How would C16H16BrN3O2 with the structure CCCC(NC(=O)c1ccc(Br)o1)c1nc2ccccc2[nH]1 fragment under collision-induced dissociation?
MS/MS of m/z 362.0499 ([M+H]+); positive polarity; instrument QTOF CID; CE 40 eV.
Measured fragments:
| m/z | RA |
| ---: | ---: |
| 119.061 | 55 |
| 131.061 | 355 |
| 132.069 | 401 |
| 158.085 | 92 |
| 172.924 | 102 |
| 173.108 | 1000 |
CCS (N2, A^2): 181.2
